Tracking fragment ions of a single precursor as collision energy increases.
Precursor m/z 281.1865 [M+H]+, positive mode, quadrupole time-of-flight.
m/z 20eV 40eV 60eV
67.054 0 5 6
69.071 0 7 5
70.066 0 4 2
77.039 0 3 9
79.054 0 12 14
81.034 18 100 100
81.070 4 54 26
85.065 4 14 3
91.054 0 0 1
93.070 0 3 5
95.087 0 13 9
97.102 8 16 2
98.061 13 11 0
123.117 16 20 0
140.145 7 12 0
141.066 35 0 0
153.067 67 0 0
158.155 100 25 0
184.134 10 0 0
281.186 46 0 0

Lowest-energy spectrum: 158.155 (C9H20NO+) on top. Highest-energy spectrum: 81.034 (C5H5O+) on top.
Which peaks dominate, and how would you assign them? 158.155 C9H20NO+; 153.067 C7H9N2O2+; 141.066 C6H9N2O2+; 140.145 C9H18N+; 123.117 C9H15+; 98.061 C5H8NO+; 97.102 C7H13+; 95.087 C7H11+. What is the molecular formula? C15H24N2O3. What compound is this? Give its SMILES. N(CC1CCOC1C(C)(C)C)C(=O)NCc1ccoc1.
